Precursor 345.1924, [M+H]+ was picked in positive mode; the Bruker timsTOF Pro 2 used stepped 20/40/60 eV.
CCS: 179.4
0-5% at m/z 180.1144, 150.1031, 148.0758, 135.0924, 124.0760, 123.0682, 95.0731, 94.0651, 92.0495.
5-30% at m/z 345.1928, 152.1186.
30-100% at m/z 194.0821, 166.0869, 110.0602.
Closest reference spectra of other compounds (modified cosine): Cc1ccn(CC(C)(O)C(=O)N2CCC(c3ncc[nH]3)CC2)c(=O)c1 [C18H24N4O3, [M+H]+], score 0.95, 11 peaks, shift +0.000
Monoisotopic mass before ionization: 344.1848
Elemental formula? C18H24N4O3
Fragment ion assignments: 194.0821 C10H12NO3+, 166.0869 C9H12NO2+, 152.1186 C8H14N3+, 110.0602 C6H8NO+, 92.0495 C6H6N+
Structure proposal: Cc1ccn(CC(C)(O)C(=O)N2CCC(c3c[nH]cn3)CC2)c(=O)c1
Putative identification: 1-{2-hydroxy-3-[4-(1H-imidazol-4-yl)piperidin-1-yl]-2-methyl-3-oxopropyl}-4-methyl-1,2-dihydropyridin-2-one
